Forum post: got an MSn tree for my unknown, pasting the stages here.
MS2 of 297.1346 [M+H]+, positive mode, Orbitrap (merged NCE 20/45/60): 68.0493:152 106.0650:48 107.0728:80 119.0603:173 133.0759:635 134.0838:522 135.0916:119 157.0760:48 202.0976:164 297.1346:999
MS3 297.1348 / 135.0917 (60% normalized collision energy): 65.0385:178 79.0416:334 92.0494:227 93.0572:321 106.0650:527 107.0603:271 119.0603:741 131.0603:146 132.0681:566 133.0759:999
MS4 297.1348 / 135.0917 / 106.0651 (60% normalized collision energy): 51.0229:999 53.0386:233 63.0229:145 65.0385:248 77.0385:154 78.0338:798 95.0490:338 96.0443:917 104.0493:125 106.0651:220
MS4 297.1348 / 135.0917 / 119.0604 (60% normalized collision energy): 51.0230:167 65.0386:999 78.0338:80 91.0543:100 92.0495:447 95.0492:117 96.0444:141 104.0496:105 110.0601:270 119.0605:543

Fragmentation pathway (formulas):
C16H17N4O2+, minus C8H6N2O2 gives C8H11N2+, minus CH3N gives C7H8N+
C16H17N4O2+, minus C8H6N2O2 gives C8H11N2+, minus CH4 gives C7H7N2+
- Which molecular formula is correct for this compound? C16H16N4O2
- SMILES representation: O=C(c1cc(=O)[nH]c(C2CC2)n1)N1CCCc2ncccc21
